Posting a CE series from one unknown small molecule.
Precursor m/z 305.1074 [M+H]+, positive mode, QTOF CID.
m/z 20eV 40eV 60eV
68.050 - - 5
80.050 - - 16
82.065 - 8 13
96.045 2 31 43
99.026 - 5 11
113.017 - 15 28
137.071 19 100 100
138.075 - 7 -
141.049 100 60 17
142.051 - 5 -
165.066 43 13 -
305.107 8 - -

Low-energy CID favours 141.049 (C6H9N2S+), whereas high-energy CID favours 137.071 (C7H9N2O+).
Q: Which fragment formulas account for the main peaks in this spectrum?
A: 165.066 C8H9N2O2+; 141.049 C6H9N2S+; 137.071 C7H9N2O+; 113.017 C4H5N2S+
Q: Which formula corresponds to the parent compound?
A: C14H16N4O2S
Q: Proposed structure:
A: Cc1nc(C)c(CC(=O)Nc2nc(C3CC3)cs2)c(=O)[nH]1
